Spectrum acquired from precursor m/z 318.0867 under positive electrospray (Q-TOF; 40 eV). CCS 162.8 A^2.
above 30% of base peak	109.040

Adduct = [M+H]+
Neutral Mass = 317.0787
Formula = C13H11F4N3O2
Precursor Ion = C13H12F4N3O2+
Fragments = 109.040 C5H5N2O+
Name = N-[4-fluoro-2-(2,2,2-trifluoroethoxy)phenyl]-3-methyl-1H-pyrazole-5-carboxamide
Smiles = FC(F)(F)COc1cc(F)ccc1NC(=O)c1cc(C)n[nH]1
